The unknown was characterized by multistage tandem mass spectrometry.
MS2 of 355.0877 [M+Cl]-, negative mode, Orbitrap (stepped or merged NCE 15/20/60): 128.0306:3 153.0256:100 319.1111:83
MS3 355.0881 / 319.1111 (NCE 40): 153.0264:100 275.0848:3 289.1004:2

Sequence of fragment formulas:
C14H14ClF2N6O-, minus ClH gives C14H13F2N6O-
formula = C14H14F2N6O
smiles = Cn1ncc2c(NCCO)nc(Nc3ccc(F)c(F)c3)nc21
name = 2-((6-((3,4-difluorophenyl)amino)-1-methyl-1H-pyrazolo[3,4-d]pyrimidin-4-yl)amino)ethanol
